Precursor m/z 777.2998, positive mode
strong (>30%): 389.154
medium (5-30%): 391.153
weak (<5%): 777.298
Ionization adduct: [2M+H]+
Formula: C20H24N2O4S
MS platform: Bruker timsTOF Pro 2
CE: 20 eV
CCS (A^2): 270.3
